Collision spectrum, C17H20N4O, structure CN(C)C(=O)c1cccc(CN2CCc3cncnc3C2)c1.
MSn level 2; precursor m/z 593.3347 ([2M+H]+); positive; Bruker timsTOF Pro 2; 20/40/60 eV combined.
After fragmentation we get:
119.050(43)
134.073(3)
135.077(2)
162.093(21)
252.111(6)
295.154(4)
297.171(100)
Collision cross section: 230.7
